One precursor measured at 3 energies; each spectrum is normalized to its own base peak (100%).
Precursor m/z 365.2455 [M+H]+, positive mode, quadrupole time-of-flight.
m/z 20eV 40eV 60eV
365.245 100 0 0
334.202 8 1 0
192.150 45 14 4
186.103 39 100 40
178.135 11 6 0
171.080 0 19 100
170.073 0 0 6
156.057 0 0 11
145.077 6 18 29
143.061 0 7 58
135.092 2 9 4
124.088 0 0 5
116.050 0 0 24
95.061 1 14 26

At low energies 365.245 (C21H29N6+) dominates the spectrum; 171.080 (C10H9N3+) does so at high energies.
{"formula": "C21H28N6", "smiles": "Cc1cccc2c(N(C)CC3CCCN(C)C3c3cnn(C)c3)ncnc12"}
